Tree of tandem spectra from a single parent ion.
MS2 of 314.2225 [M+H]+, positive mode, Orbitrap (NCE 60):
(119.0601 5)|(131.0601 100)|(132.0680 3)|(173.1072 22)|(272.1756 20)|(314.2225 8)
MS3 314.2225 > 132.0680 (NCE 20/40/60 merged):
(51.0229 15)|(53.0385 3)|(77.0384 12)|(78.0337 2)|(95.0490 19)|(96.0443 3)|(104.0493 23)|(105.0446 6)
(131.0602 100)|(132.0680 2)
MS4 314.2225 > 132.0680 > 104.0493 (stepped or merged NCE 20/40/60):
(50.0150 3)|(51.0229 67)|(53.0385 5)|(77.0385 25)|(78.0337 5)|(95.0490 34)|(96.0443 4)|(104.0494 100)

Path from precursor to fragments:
C19H28N3O+ -(C11H20NO)-> C8H8N2+ -(CH2N)-> C7H6N+
FORMULA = C19H27N3O
NAME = 3-CYCLOPENTYL-N-[(1-PROPYL-1H-1,3-BENZODIAZOL-5-YL)METHYL]PROPANAMIDE
SMILES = CCCn1cnc2cc(CNC(=O)CCC3CCCC3)ccc21
